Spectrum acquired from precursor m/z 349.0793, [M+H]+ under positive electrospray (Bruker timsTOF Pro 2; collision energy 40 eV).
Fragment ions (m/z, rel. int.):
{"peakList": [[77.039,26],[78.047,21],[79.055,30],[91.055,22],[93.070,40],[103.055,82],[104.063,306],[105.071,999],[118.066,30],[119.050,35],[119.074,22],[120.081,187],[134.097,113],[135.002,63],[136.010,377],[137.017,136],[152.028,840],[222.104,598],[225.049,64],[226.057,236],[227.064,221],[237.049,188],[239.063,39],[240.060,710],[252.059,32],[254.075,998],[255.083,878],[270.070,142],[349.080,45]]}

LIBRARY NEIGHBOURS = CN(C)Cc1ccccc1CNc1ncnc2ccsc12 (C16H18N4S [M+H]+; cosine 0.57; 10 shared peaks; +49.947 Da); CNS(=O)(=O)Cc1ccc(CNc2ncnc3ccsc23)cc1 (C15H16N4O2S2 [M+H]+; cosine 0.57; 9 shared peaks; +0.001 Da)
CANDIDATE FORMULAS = C21H14FO2P (+1.4 ppm), C15H16N4O2S2 (+1.6 ppm), C12H17FN4O3S2 (-1.7 ppm), C9H14Cl2N10O (-2.5 ppm), C8H19ClFN6O2PS (+5.7 ppm); 119 CHNOPSFCl formulas within 10 ppm
FORMULA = C15H16N4O2S2
RDBE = 10
NAME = N-methyl-1-{2-[({thieno[3,2-d]pyrimidin-4-yl}amino)methyl]phenyl}methanesulfonamide
SMILES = CNS(=O)(=O)Cc1ccccc1CNc1ncnc2ccsc12
